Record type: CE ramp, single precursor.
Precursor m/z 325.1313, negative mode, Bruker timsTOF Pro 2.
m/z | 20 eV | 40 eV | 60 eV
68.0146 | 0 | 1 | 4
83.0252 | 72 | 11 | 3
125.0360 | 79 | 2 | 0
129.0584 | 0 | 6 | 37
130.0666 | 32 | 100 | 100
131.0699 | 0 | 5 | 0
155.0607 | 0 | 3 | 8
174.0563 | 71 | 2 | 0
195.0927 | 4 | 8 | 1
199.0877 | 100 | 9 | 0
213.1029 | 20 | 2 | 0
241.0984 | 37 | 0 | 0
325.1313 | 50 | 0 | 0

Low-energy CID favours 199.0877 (C12H11N2O-), whereas high-energy CID favours 130.0666 (C9H8N-).
ADDUCT	[M-H]-
FRAGMENTS	241.0984 C14H13N2O2-, 213.1029 C13H13N2O-, 199.0877 C12H11N2O-, 130.0666 C9H8N-, 129.0584 C9H7N-, 125.0360 C5H5N2O2-, 83.0252 C3H3N2O-
FORMULA	C17H18N4O3
NAME	6-methyl-2-[2-(5-methyl-1,3,4-oxadiazol-2-yl)morpholine-4-carbonyl]-1H-indole
SMILES	Cc1ccc2cc(C(=O)N3CCOC(c4nnc(C)o4)C3)[nH]c2c1
